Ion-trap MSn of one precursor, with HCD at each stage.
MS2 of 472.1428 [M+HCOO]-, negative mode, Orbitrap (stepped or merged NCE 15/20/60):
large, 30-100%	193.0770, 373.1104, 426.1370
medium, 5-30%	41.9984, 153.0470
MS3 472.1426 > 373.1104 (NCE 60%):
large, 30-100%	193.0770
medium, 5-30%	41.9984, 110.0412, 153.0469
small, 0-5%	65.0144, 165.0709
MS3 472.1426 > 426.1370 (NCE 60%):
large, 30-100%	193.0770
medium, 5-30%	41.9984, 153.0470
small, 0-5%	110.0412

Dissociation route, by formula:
C25H19FN5O4- -(C4H5NO2)-> C21H14FN4O2-
C25H19FN5O4- -(CH2O2)-> C24H17FN5O2-
{"formula": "C24H18FN5O2", "smiles": "N#CCCn1cc(C(=O)Nc2ccc(F)c(C(N)=O)c2)c(-c2cccc3ccccc23)n1"}
